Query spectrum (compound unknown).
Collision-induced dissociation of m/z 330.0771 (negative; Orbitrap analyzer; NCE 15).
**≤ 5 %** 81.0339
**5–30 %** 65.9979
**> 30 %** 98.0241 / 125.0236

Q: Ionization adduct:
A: [M-H]-
Q: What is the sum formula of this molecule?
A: C17H14FNO5
Q: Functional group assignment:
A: ester, methoxy, benzene ring, aryl fluoride
Q: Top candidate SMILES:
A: COC(=O)C1=C(N)Oc2cc(C)oc(=O)c2C1c1ccccc1F
